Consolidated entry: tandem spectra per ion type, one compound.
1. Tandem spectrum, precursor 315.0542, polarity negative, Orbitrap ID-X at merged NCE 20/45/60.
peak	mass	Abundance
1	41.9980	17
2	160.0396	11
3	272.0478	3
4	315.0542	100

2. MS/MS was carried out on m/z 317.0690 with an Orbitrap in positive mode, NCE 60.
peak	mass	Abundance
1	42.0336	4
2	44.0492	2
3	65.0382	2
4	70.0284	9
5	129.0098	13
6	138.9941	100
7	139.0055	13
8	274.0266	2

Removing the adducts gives 316.0615 from 315.0542 as [M-H]-, 316.0617 from 317.0690 as [M+H]+.
1. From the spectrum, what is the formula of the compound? C16H13ClN2O3
2. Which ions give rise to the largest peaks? from the [M+H]+ precursor, 138.9941 C7H4ClO+, 70.0284 C3H4NO+, 42.0336 C2H4N+
3. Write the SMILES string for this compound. O=C(Nc1ccc2c(c1)C(=O)NCCO2)c1cccc(Cl)c1
